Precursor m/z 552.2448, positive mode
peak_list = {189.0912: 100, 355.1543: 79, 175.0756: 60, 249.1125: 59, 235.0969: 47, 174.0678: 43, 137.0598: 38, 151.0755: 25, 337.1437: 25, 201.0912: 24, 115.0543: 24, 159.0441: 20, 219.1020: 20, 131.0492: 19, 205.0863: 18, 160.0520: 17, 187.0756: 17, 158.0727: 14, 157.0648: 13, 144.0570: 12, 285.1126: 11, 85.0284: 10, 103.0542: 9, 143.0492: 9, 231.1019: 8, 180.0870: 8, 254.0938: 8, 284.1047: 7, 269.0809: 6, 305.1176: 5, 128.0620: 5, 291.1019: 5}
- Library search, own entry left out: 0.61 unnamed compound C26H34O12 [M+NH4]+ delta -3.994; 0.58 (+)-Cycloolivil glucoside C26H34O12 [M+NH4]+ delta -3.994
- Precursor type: [M+NH4]+
- Formulas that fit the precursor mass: C27H34O11 (+1.6 ppm), C20H38Cl2F2N6O2S (-2.3 ppm), C25H30N10S2 (+2.5 ppm); 219 CHNOPSFCl formulas within 5 ppm
- So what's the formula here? C27H34O11
- Report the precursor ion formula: C27H38NO11+
- Compound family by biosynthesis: Shikimates and Phenylpropanoids; Lignans
- Structural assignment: COc1ccc(C2OCC3C(c4ccc(OC5OC(CO)C(O)C(O)C5O)c(OC)c4)OCC23)cc1OC
- Name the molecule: Phillyrin
- Predominant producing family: Oleaceae
- Instrument: Orbitrap ID-X, MSn scans merged into one pseudo-MS2
- CE: NCE 15/20/40/60 merged
